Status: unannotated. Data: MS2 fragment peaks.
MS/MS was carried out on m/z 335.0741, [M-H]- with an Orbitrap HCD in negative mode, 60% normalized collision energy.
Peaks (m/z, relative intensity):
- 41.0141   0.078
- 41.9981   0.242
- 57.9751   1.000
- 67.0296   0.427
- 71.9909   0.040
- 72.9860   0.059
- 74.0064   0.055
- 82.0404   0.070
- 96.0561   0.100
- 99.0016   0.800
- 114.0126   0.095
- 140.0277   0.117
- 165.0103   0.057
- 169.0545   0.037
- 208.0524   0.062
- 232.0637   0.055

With [M-H]- as the ion type, we get M = 335.0741 + 1.0073 = 336.0814.
Note: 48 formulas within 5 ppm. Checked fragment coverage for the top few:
C15H17ClN4OS +0.6 ppm, 100%
C11H18FN4O3PS -2.2 ppm, 100%
C13H13FN6O2S +2.7 ppm, 100%
Same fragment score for C15H17ClN4OS and C13H13FN6O2S; reported formula C15H17ClN4OS (error +0.6 ppm, RDBE 9).
Fragments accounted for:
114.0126 C3H4N3S-, loss of C12H12ClNO
99.0016 C3H3N2S-, loss of C12H13ClN2O
67.0296 C3H3N2-, loss of C12H13ClN2OS
41.9981 CNO-, loss of C14H16ClN3S; cyanate
Which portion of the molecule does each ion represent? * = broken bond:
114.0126 *N(*)c1nnc(C)s1
99.0016 *c1nnc(C)s1
67.0296 *NC1CN(*)C1
Identified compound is 3-(3-Chlorophenyl)-N-[1-(5-methyl-1,3,4-thiadiazol-2-yl)azetidin-3-yl]propanamide; C15H17ClN4OS; Cc1nnc(N2CC(NC(=O)CCc3cccc(Cl)c3)C2)s1
